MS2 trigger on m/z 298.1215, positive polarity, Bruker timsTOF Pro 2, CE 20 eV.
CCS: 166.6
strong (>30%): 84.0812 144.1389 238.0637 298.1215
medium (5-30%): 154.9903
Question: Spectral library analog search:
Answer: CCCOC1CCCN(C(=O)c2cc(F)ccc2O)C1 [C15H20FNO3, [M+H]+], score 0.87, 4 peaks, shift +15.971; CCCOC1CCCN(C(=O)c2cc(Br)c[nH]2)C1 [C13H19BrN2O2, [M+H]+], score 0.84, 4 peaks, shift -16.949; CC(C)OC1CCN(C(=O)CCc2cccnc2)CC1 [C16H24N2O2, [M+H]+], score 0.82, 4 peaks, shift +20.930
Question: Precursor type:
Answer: [M+H]+
Question: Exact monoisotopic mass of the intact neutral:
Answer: 297.1132
Question: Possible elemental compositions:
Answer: C12H21ClFNO4 (-0.3 ppm), C15H20ClNO3 (+3.5 ppm), C9H21ClN5O2P (+7.0 ppm), C9H18F2N5O2P (-8.1 ppm), C16H15N3O3 (+9.7 ppm); 31 CHNOPSFCl formulas within 10 ppm
Question: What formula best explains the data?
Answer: C15H20ClNO3
Question: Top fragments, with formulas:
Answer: 238.0637 C12H13ClNO2+; 154.9903 C7H4ClO2+; 144.1389 C8H18NO+; 84.0812 C5H10N+
Question: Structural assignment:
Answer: CCCOC1CCCN(C(=O)c2cc(Cl)ccc2O)C1
